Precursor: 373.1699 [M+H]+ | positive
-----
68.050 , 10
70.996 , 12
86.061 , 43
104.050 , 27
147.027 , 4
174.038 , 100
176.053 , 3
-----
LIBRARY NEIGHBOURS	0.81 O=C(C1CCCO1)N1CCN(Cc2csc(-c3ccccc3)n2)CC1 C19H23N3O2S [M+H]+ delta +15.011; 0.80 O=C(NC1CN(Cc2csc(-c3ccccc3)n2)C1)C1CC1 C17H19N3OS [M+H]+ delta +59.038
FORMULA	C19H24N4O2S
SMILES	s1cc(CN2CCN(C(=O)C3CC(O)CN3)CC2)nc1-c1ccccc1
INSTRUMENT	Bruker timsTOF Pro 2
COLLISION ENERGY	60 eV
CCS	181.6
